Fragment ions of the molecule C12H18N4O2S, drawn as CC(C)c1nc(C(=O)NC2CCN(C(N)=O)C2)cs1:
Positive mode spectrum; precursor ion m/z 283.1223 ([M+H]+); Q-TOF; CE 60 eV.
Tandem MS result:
68.0489 5 C4H6N+
78.0327 4 C5H4N+
82.0644 6 C5H8N+
83.9904 100 C3H2NS+
84.9739 5
109.0101 3 C6H5S+
111.0012 85 C4H3N2S+
126.0382 34 C6H8NS+
136.0230 4 C7H6NS+
137.0167 22 C6H5N2S+
138.0247 41 C6H6N2S+
153.0481 73 C7H9N2S+
154.0326 57 C7H8NOS+
155.0420 4 C7H9NOS+
179.0422 3 C9H9NOS+
